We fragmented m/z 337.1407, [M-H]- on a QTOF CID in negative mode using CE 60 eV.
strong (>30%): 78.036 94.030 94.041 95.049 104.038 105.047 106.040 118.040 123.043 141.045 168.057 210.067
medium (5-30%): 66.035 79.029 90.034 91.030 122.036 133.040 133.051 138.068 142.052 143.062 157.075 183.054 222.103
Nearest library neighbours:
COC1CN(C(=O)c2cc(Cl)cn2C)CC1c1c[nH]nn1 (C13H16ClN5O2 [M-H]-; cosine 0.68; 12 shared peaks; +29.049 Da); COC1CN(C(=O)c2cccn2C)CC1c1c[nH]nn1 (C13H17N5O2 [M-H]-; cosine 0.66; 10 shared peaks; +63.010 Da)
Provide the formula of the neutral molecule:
C17H18N6O2
What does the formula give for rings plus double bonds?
12
Candidate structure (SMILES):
COC1CN(C(=O)c2cc(-n3cccc3)ccn2)CC1c1c[nH]nn1
